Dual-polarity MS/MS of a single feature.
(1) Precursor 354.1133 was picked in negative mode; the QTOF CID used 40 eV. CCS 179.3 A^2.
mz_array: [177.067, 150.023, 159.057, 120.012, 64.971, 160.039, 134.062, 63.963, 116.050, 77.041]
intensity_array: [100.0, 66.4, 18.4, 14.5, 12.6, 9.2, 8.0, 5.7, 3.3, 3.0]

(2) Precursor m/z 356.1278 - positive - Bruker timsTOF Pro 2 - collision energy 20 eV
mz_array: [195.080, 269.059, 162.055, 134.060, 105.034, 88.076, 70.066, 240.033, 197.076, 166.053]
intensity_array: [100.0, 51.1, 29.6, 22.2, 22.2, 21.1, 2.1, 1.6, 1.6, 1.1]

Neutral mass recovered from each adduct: 355.1206 from 354.1133 as [M-H]-; 355.1205 from 356.1278 as [M+H]+.
{"formula": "C15H21N3O5S", "fragments": "from the [M-H]- precursor, 177.067 C9H9N2O2-, 159.057 C9H7N2O-, 150.023 C4H8NO3S-, 120.012 C3H6NO2S-, 64.971 HO2S-", "smiles": "O=C(CNC(=O)c1ccccc1)NCCS(=O)(=O)N1CCOCC1"}
